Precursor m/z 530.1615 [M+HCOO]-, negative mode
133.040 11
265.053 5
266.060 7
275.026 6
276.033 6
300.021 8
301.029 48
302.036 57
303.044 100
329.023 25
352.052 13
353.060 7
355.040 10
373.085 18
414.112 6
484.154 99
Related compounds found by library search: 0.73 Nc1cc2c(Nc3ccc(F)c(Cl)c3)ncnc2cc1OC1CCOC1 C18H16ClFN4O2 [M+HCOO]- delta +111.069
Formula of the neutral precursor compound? C24H25ClFN5O3
Annotated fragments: 484.154 C24H24ClFN5O3-, 265.053 C14H6FN4O-
What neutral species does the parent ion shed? CH2O2 (formic acid from the adduct) to 484.154
Structure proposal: CN(C)CC=CC(=O)Nc1cc2c(Nc3ccc(F)c(Cl)c3)ncnc2cc1OC1CCOC1
Substance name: Afatinib
Which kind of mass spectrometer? Orbitrap ID-X, MSn scans merged into one pseudo-MS2
CE: stepped or merged NCE 15/20/40/60
